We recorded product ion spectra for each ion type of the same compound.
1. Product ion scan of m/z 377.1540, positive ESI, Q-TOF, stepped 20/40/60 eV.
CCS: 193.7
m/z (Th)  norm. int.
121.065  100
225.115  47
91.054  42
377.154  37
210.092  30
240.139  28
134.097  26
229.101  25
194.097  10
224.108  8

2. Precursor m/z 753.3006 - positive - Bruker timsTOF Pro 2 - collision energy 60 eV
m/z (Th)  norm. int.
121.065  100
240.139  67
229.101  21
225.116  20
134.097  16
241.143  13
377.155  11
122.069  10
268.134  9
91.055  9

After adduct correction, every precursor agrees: 376.1467 from 377.1540 as [M+H]+; 376.1467 from 753.3006 as [2M+H]+.
FORMULA	C19H24N2O4S
FRAGMENTS	from the [M+H]+ precursor, 240.139 C16H18NO+, 224.108 C15H14NO+, 134.097 C9H12N+, 121.065 C8H9O+, 91.054 C7H7+
SMILES	COc1ccccc1CC(=O)Nc1cc(S(=O)(=O)N(C)C)cc(C)c1C
